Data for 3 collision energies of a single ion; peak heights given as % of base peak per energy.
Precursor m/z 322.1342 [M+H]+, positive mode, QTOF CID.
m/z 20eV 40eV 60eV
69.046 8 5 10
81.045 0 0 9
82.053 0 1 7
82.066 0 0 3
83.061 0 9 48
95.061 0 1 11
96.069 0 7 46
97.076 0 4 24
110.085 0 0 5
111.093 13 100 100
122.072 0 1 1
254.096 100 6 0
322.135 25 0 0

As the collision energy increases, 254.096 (C11H16N3O2S+) gives way to 111.093 (C6H11N2+) as the dominant ion.
Q: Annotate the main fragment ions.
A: 254.096 C11H16N3O2S+, 111.093 C6H11N2+, 97.076 C5H9N2+, 96.069 C5H8N2+, 95.061 C5H7N2+, 83.061 C4H7N2+
Q: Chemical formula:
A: C14H19N5O2S
Q: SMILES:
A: C(C)N1CCN(S(=O)(=O)c2cccnc2)CC1c1ncc[nH]1
